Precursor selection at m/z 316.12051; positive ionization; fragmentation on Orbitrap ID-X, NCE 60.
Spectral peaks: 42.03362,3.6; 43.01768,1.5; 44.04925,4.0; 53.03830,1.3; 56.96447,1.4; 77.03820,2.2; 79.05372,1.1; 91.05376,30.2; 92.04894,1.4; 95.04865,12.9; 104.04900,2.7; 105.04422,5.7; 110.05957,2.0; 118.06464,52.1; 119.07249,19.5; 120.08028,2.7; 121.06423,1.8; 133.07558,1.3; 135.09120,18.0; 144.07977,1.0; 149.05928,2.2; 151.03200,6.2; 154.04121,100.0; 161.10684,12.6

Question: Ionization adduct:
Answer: [M+H]+
Question: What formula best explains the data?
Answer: C17H18ClN3O
Question: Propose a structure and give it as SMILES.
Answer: CC(=NNC(=O)C(C)Nc1cccc(Cl)c1)c1ccccc1
